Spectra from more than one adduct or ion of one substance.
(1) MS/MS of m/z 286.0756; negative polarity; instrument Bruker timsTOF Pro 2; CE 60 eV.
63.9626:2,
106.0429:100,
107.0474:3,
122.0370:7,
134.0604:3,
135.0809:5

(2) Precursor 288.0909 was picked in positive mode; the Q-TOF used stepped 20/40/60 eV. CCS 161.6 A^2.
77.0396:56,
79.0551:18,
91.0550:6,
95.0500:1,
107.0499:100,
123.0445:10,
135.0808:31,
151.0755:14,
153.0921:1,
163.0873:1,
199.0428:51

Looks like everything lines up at 287.0829 from 286.0756 as [M-H]-; 287.0836 from 288.0909 as [M+H]+ neutral.
{"formula": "C12H17NO5S", "fragments": "from the [M+H]+ precursor, 199.0428 C9H11O3S+, 135.0808 C9H11O+, 107.0499 C7H7O+, 79.0551 C6H7+, 77.0396 C6H5+", "smiles": "CCOc1ccc(S(=O)(=O)N(C)CC(=O)O)c(C)c1"}
